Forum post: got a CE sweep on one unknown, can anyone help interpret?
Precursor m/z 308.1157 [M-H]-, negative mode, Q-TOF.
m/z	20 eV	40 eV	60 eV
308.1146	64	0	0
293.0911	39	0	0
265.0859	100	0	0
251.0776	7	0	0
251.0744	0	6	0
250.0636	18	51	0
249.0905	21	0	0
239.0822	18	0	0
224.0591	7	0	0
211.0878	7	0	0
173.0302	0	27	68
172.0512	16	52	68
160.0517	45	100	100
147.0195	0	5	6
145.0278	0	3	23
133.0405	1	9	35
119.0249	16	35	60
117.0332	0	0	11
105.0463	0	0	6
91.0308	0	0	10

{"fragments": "293.0911 C15H11N5O2-; 172.0512 C9H6N3O-; 160.0517 C8H6N3O-", "formula": "C16H15N5O2", "smiles": "COc1ccc(NC(=O)c2ccccc2)cc1-n1nnnc1C"}
